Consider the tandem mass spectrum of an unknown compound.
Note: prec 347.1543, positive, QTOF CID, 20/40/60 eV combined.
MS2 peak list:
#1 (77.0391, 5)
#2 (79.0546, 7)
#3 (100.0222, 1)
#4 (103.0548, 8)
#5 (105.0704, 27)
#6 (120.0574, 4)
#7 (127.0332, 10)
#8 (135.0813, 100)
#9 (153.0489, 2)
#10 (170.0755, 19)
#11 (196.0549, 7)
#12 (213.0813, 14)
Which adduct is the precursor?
[M+H]+
What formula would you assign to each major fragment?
213.0813 C8H13N4OS+, 196.0549 C8H10N3OS+, 170.0755 C7H12N3S+, 135.0813 C9H11O+, 127.0332 C5H7N2S+, 105.0704 C8H9+, 103.0548 C8H7+, 79.0546 C6H7+
Fragment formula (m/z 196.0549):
C8H10N3OS+
Indicative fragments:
77.0391 = phenyl
Empirical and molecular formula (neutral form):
C17H22N4O2S
Molecular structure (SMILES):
COc1ccccc1C(C)NC(=O)N1CCN(c2nccs2)CC1
